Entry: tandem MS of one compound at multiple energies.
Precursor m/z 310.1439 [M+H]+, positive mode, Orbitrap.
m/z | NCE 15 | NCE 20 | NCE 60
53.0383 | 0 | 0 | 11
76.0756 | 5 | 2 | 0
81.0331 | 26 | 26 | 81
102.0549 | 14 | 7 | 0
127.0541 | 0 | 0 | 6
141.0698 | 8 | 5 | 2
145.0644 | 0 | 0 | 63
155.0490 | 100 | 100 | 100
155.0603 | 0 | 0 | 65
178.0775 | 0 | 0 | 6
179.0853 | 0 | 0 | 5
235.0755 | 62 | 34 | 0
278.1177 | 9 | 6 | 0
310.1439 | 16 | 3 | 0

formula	C19H19NO3
smiles	COCCN(Cc1ccoc1)C(=O)c1cccc2ccccc12
